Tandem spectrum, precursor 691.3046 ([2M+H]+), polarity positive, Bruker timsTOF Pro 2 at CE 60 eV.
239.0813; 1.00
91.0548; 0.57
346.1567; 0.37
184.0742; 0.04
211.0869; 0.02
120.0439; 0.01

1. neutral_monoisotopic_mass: 345.1477
2. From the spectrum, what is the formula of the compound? C21H19N3O2
3. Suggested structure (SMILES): O=C(Cc1cccnc1)Nc1cccc(C(=O)NCc2ccccc2)c1
